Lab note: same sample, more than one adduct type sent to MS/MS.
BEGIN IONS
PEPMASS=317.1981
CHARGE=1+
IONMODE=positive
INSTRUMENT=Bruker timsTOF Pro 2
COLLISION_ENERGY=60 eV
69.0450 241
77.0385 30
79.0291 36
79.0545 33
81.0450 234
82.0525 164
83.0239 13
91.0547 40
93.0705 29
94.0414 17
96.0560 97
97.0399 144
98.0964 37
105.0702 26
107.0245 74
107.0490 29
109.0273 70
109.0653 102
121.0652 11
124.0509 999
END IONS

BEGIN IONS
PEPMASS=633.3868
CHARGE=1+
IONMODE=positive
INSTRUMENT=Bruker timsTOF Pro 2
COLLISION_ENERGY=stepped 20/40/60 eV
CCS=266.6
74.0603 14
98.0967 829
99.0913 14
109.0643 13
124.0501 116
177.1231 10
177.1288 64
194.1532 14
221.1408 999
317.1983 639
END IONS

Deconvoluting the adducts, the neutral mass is 316.1908 from 317.1981 as [M+H]+; 316.1898 from 633.3868 as [2M+H]+.
- What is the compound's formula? C17H24N4O2
- Peak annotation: from the [M+H]+ precursor, 124.0509 C5H6N3O+; 109.0653 C7H9O+; 82.0525 C4H6N2+; 81.0450 C4H5N2+; 69.0450 C3H5N2+
- Predicted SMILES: CCc1ccc(C2CC(C)CCN2C(=O)Nc2cnn(C)c2)o1
